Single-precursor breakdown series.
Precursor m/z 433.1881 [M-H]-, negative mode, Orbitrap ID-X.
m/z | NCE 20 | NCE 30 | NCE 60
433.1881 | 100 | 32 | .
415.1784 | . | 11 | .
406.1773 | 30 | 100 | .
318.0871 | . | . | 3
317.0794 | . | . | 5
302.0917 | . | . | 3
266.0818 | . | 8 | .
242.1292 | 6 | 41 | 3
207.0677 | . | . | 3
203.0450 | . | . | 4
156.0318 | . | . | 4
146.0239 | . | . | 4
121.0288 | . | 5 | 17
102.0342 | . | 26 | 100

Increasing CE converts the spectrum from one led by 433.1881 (C24H25N4O4-) to one led by 102.0342 (C7H4N-).
1. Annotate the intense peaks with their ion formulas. 415.1784 C24H23N4O3-; 406.1773 C23H24N3O4-; 242.1292 C14H16N3O-; 121.0288 C7H5O2-; 102.0342 C7H4N-
2. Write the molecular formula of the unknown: C24H26N4O4
3. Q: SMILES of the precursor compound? COC(=O)c1ccc(C(=O)NCc2nn(CCN3CCCC3)c(=O)c3ccccc23)cc1
